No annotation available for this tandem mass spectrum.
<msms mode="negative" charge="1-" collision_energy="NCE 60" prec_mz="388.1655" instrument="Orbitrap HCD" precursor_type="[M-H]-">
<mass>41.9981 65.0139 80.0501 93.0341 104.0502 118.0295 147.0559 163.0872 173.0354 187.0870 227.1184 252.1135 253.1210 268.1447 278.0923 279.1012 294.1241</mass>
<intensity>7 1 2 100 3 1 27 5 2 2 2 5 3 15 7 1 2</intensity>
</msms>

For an [M-H]- ion, the uncharged species has mass 388.1655 + 1.0073 = 389.1728 Da.
Within 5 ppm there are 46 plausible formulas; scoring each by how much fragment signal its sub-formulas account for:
C17H24N7O2P -0.3 ppm, 99%
C18H24ClN7O -0.8 ppm, 99%
C16H20FN9O2 +1.0 ppm, 99%
C23H23N3O3 -3.0 ppm, 99%
Parsimony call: C23H23N3O3 (-3.0 ppm, RDBE 14) beats C17H24N7O2P, which covers the fragments equally but needs more heteroatom kinds.
Assign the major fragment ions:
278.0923 C16H12N3O2-, loss of C7H10O
268.1447 C16H18N3O-, loss of C7H4O2
252.1135 C15H14N3O-, loss of C8H8O2
163.0872 C9H11N2O-, loss of C14H11NO2
147.0559 C8H7N2O-, loss of C15H15NO2
93.0341 C6H5O-, loss of C17H17N3O2
41.9981 CNO-, loss of C22H22N2O2; cyanate
Q: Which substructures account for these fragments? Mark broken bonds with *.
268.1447 *Nc1cc(NC(=O)c2cccc(N(C)C)c2)ccc1C
163.0872 *NC(=O)c1cccc(N(C)C)c1
93.0341 *c1ccc(O)cc1
Compound: Cc1ccc(NC(=O)c2cccc(N(C)C)c2)cc1NC(=O)c1ccc(O)cc1; Formula: C23H23N3O3
Positional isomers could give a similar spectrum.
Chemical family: Anilides
